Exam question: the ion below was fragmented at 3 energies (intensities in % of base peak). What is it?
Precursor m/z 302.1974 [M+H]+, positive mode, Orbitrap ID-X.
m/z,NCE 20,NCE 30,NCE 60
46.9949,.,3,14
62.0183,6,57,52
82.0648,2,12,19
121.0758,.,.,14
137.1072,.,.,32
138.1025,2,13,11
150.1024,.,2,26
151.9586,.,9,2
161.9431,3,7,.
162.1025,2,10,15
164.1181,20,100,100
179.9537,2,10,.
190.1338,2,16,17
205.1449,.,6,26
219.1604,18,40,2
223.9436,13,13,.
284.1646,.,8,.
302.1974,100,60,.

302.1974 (C16H24N5O+) is most intense at low collision energy but is overtaken by 164.1181 (C9H14N3+) at high collision energy.
Major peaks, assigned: 219.1604 C12H19N4+, 205.1449 C11H17N4+, 190.1338 C11H16N3+, 164.1181 C9H14N3+, 162.1025 C9H12N3+, 150.1024 C8H12N3+, 138.1025 C7H12N3+, 137.1072 C8H13N2+. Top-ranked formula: C16H23N5O. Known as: 2,4,5-trimethyl-6-{4-[(5-methyl-1,2-oxazol-3-yl)methyl]piperazin-1-yl}pyrimidine. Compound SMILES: Cc1nc(C)c(C)c(N2CCN(Cc3cc(C)on3)CC2)n1.
